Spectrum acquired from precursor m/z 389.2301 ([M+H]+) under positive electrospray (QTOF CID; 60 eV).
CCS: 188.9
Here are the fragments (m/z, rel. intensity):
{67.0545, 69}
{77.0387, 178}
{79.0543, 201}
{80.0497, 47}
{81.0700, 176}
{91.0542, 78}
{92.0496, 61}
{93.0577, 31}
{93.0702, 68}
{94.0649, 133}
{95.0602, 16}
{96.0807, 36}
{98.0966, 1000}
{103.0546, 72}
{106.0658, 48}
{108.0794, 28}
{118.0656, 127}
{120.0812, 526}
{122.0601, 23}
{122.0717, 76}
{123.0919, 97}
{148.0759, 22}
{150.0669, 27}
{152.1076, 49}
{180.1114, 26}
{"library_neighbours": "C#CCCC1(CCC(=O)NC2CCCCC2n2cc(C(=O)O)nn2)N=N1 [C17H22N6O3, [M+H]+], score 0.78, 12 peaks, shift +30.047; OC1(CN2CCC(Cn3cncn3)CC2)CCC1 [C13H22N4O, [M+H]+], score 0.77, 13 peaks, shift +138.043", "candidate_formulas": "C19H28N6O3 (+1.4 ppm), C10H33N10O2PS (-4.6 ppm), C23H32O5 (-5.5 ppm), C19H33FN2O3S (+8.3 ppm); 63 CHNOPSFCl formulas within 10 ppm", "formula": "C19H28N6O3", "smiles": "COCCn1nnc2c1CC(c1nc(C3(NC(C)=O)CCCCC3)no1)CC2"}
